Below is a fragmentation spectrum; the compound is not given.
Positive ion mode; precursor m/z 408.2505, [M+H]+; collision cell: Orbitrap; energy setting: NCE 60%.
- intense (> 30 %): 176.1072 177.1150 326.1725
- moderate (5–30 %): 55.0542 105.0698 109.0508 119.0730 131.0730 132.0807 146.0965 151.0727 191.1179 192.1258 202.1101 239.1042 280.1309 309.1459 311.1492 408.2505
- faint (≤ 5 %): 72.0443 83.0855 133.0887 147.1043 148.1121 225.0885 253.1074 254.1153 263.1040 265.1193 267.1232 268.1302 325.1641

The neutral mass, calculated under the [M+H]+ assumption, is 408.2505 - 1.0073 = 407.2432 Da.
Filtering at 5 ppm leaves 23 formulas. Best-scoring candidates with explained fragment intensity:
C22H29N7O -0.3 ppm, 100%
C24H32F3NO -0.9 ppm, 92%
C21H33N3O5 +3.0 ppm, 69%
C19H30FN7O2 -3.1 ppm, 67%
Second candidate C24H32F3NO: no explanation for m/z 192.1258. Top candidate C22H29N7O: C11H16N2O+.
The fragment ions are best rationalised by C22H29N7O (delta -0.3 ppm, RDBE 12).
Can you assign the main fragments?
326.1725 C16H20N7O+, loss of C6H10
177.1150 C11H15NO+, loss of C11H15N6
176.1072 C11H14NO+, loss of C11H16N6
119.0730 C8H9N+, loss of C14H21N6O
55.0542 C4H7+, loss of C18H23N7O
Pieces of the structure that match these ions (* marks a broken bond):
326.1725 *Nc1nc(Nc2ccc(N3CCOCC3)cc2C)nc2nc[nH]c12
177.1150 *c1ccc(N2CCOCC2)cc1C
176.1072 *c1ccc(N2CCOCC2)cc1C
Q: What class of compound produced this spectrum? Oxazinanes / Morpholines
Final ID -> Cc1cc(N2CCOCC2)ccc1Nc1nc(NC2CCCCC2)c2[nH]cnc2n1 | C22H29N7O
